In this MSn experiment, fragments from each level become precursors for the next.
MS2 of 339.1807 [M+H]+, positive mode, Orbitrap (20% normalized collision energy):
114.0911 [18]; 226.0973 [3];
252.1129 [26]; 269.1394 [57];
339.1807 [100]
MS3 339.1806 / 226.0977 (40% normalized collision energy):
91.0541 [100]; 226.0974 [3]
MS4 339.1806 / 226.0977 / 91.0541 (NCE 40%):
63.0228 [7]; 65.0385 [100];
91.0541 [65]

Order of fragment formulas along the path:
C19H23N4O2+, minus C6H11NO gives C13H12N3O+, minus C6H5N3O gives C7H7+
1. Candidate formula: C19H22N4O2
2. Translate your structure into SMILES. CCCC(=O)NCCn1c(=O)n(Cc2ccccc2)c2cccnc21
3. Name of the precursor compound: N-(2-{1-BENZYL-2-OXO-1H,2H,3H-IMIDAZO[4,5-B]PYRIDIN-3-YL}ETHYL)BUTANAMIDE
